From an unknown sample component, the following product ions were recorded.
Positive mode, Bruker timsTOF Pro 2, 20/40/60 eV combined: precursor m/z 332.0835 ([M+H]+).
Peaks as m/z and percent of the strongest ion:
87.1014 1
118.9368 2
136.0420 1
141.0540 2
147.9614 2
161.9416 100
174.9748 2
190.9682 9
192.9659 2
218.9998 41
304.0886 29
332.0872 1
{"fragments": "304.0886 C12H19ClN3O2S+, 218.9998 C7H8ClN2O2S+, 161.9416 C4HClNO2S+", "neutral_losses": "CO (carbon monoxide) to 304.0886", "formula": "C13H18ClN3O3S", "groups": "amide, lactam, phenol, aryl chloride", "smiles": "CC(C)CC1C(=O)NCCCN1C(=O)c1snc(O)c1Cl"}
